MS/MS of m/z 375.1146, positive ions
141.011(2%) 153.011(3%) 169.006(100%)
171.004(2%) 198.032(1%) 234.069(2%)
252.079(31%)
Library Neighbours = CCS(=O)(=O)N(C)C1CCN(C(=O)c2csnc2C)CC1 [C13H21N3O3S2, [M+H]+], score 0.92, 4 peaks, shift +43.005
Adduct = [M+H]+
Formula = C16H23ClN2O4S
Fragments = 252.079 C13H15ClNO2+; 169.006 C8H6ClO2+
Rdbe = 6
Smiles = CCCS(=O)(=O)NC1CCN(Cc2cc(C(=O)O)ccc2Cl)CC1
Instrument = Bruker timsTOF Pro 2
Collision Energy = 40 eV
Ccs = 185.6
